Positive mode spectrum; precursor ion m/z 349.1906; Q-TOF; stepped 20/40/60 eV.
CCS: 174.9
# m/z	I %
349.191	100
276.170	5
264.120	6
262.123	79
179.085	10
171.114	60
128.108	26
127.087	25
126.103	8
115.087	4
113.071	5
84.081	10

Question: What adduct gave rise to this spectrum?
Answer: [M+H]+
Question: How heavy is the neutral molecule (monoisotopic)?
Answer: 348.1831
Question: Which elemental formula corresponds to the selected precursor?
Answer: C14H29N4O4S+
Question: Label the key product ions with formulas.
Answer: 262.123 C10H20N3O3S+, 171.114 C8H15N2O2+, 128.108 C7H14NO+, 127.087 C6H11N2O+, 126.103 C6H12N3+, 115.087 C5H11N2O+, 113.071 C5H9N2O+, 84.081 C5H10N+
Question: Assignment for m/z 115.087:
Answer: C5H11N2O+
Question: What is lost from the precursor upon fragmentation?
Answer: C4H9NO (morpholine) to 262.123
Question: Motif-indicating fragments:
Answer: 84.081 = tetrahydropyridinium (piperidine type)
Question: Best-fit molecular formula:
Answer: C14H28N4O4S
Question: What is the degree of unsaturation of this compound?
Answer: 3
Question: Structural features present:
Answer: tertiary amine, sulfonamide, urea, piperidine, morpholine
Question: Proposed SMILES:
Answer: CC(CN1CCOCC1)NC(=O)N1CCCC(NS(C)(=O)=O)C1
